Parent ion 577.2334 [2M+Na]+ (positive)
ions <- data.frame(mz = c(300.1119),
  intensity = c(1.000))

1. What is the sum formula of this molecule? C17H15N3O
2. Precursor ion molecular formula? C34H30N6NaO2+
3. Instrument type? Bruker timsTOF Pro 2
4. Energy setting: 20 eV
5. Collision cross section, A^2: 228.1
